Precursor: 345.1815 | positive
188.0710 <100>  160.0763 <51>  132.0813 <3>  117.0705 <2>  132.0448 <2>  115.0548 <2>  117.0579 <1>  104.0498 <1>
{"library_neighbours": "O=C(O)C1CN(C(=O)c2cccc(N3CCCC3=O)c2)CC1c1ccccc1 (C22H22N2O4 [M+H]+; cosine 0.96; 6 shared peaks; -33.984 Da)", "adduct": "[M+H]+", "candidate_formulas": "C19H24N2O4 (+1.8 ppm), C13H26F2N2O6 (-4.9 ppm), C10H29N6O3PS (-5.0 ppm), C11H29ClN6O2S (-5.5 ppm); 52 CHNOPSFCl formulas within 10 ppm", "formula": "C19H24N2O4", "fragments": "188.0710 C11H10NO2+; 160.0763 C10H10NO+", "name": "ethyl 1-[3-(2-oxopyrrolidin-1-yl)benzoyl]piperidine-3-carboxylate", "smiles": "O=C(c1cccc(N2CCCC2=O)c1)N1CCCC(C(=O)OCC)C1", "instrument": "Bruker timsTOF Pro 2", "collision_energy": "40 eV", "ccs": "182.4"}
